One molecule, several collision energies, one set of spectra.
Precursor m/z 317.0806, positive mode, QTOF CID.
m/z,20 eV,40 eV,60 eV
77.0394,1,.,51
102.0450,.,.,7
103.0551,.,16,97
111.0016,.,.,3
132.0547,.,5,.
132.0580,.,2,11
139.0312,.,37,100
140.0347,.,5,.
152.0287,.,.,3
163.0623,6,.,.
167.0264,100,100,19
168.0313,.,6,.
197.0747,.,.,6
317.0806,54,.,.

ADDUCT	[M+H]+
FORMULA	C15H13ClN4O2
SMILES	Cc1noc2ncnc(NCc3cc(Cl)cc4c3OCC4)c12
NAME	N-[(5-chloro-2,3-dihydro-1-benzofuran-7-yl)methyl]-3-methyl-[1,2]oxazolo[5,4-d]pyrimidin-4-amine
